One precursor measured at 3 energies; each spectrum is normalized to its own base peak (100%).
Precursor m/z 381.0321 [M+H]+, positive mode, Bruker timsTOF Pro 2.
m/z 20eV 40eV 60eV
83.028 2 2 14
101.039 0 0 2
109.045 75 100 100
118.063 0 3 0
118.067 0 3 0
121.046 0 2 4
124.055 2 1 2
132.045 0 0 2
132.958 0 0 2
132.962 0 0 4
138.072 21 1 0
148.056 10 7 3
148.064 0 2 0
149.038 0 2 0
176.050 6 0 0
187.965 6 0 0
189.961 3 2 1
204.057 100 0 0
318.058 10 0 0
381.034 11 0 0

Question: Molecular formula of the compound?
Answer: C16H11Cl2FN4O2
Question: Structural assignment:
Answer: O=C(Nc1cc(Cl)c(O)c(Cl)c1)c1cn(Cc2cccc(F)c2)nn1
